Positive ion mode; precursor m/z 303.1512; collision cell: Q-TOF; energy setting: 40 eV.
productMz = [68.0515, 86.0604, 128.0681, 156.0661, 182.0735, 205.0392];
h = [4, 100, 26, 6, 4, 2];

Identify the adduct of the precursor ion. [M+H]+
Q: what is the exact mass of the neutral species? 302.1442
Main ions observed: 156.0661 C7H10NO3+; 86.0604 C4H8NO+
Which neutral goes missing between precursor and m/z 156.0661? C7H11F2N
Give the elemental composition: C14H20F2N2O3
Calculate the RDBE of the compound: 5
What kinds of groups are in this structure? amide; alcohol; piperidine; pyrrolidine
Structure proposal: CC(=O)N1CC(O)CC1C(=O)N1CCC2(C)C(C1)C2(F)F
